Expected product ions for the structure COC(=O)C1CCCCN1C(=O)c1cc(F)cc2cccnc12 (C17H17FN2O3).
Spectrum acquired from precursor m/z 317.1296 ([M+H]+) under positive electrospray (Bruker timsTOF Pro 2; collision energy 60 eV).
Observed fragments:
99.0233 0.04 / 100.0196 0.03 / 119.0295 0.05 / 126.0344 0.26 / 146.0406 1.00 /
154.0407 0.10 / 174.0355 0.32
Collision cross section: 168.6
